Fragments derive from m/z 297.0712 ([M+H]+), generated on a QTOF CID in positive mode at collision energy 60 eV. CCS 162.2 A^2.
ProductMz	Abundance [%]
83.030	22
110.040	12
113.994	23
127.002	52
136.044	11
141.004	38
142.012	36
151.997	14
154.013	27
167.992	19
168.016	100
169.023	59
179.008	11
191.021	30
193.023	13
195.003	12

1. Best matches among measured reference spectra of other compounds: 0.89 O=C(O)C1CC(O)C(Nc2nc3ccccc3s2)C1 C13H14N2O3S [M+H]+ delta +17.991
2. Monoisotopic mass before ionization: 296.0631
3. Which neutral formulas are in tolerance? C13H13FN2O3S (+2.8 ppm), C8H16N4O4S2 (+8.9 ppm), C8H11F3N6OS (-9.4 ppm); 60 CHNOPSFCl formulas within 10 ppm
4. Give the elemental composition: C13H13FN2O3S
5. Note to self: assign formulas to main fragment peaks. 191.021 C10H6FNS+; 169.023 C7H6FN2S+; 168.016 C7H5FN2S+; 154.013 C7H5FNS+; 151.997 C7H3FNS+
6. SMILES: O=C(O)C1CC(O)C(Nc2nc3cccc(F)c3s2)C1
